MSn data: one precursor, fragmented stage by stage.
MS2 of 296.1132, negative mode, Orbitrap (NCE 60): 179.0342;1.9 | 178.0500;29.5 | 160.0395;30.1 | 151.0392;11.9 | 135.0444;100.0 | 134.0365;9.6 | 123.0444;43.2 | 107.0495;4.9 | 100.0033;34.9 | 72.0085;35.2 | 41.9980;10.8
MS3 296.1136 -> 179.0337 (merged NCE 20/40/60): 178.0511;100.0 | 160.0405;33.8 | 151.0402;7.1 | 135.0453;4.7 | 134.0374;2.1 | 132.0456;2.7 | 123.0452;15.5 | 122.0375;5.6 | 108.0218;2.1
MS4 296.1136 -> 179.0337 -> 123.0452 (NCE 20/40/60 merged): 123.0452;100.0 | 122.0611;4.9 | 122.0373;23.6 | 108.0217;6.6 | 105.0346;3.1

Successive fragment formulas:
C14H18NO6- -(C5H11NO2)-> C9H7O4- -(C2O2)-> C7H7O2-
{"adduct": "[M-H]-", "formula": "C14H19NO6", "smiles": "CC(C)(C)OC(=O)NC(Cc1ccc(O)c(O)c1)C(=O)O"}
